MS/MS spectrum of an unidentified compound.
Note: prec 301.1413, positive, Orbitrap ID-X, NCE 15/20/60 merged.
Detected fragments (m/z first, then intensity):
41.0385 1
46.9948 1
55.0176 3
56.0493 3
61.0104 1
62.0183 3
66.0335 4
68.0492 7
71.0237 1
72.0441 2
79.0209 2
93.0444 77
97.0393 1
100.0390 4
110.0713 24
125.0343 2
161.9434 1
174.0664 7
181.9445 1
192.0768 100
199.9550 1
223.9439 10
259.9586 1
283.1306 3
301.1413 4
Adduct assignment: [M+H]+. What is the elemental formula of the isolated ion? C14H17N6O2+. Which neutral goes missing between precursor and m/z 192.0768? C5H7N3. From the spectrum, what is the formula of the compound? C14H16N6O2. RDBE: 10. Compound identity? N'1,N'4-bis(1H-pyrrol-2-ylmethylene)succinohydrazide. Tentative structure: O=C(CCC(=O)NN=Cc1ccc[nH]1)NN=Cc1ccc[nH]1.
